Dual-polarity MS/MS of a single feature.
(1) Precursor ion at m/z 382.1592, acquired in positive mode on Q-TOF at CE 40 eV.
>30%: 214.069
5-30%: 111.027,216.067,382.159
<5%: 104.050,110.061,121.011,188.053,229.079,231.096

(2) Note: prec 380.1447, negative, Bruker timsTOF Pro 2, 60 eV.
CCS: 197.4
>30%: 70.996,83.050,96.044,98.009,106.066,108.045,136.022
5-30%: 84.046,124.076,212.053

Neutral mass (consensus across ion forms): 381.1519 from 382.1592 as [M+H]+; 381.1520 from 380.1447 as [M-H]-
Question: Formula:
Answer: C21H23N3O2S
Question: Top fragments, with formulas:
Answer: from the [M+H]+ precursor, 229.079 C13H13N2S+; 214.069 C13H12NS+; 121.011 C7H5S+; 104.050 C7H6N+
Question: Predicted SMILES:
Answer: Cc1noc(C)c1CCC(=O)NC1CCCc2nc(-c3ccccc3)sc21
Question: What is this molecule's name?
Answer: 3-(3,5-dimethyl-1,2-oxazol-4-yl)-N-(2-phenyl-4,5,6,7-tetrahydro-1,3-benzothiazol-7-yl)propanamide
